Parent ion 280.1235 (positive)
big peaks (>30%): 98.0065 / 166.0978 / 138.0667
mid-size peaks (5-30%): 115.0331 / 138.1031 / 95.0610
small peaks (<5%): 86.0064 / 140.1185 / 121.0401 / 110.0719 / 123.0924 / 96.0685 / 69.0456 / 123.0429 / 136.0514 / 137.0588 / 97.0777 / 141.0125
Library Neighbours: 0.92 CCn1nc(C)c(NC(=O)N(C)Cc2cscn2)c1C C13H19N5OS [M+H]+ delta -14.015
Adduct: [M+H]+
Neutral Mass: 279.1154
Formula: C12H17N5OS
Precursor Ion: C12H18N5OS+
Fragments: 166.0978 C8H12N3O+; 140.1185 C7H14N3+; 138.1031 C7H12N3+; 138.0667 C6H8N3O+; 115.0331 C4H7N2S+; 98.0065 C4H4NS+; 95.0610 C5H7N2+; 86.0064 C3H4NS+
Groups: urea, pyrazole, thiazole
Smiles: CCn1nc(C)c(NC(=O)NCc2nccs2)c1C
Name: 3-(1-ethyl-3,5-dimethyl-1H-pyrazol-4-yl)-1-[(1,3-thiazol-2-yl)methyl]urea
Instrument: Bruker timsTOF Pro 2
Collision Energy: 40 eV
